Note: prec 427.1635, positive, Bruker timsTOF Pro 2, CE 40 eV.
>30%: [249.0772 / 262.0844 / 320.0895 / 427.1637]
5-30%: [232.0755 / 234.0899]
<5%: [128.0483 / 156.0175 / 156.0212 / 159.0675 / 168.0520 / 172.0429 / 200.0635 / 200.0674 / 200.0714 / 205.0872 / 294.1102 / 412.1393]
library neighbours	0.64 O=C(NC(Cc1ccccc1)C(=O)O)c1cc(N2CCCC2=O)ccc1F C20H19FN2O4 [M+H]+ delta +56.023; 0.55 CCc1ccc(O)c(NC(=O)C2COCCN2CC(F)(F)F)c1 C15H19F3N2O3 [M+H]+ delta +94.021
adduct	[M+Na]+
formula	C24H24N2O4
smiles	COc1ccc(C)cc1NC(=O)COc1ccccc1C(=O)NCc1ccccc1
